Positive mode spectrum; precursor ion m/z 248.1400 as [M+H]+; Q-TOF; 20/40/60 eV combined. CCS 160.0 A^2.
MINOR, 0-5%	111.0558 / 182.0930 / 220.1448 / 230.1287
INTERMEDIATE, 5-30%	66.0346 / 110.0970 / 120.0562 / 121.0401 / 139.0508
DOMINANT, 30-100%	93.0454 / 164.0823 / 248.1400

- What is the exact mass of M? 247.1321
- Precursor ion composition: C13H18N3O2+
- Write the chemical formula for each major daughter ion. 164.0823 C8H10N3O+, 121.0401 C6H5N2O+, 120.0562 C6H6N3+, 110.0970 C7H12N+, 93.0454 C5H5N2+, 66.0346 C4H4N+
- Annotation, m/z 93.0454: C5H5N2+
- From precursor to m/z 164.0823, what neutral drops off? C5H8O
- Formula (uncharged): C13H17N3O2
- Equivalents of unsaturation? 7
- Which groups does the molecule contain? amide, aniline nitrogen, pyridine, morpholine
- Structure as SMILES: Nc1ccnc(C(=O)N2CCOC3CCCC32)c1
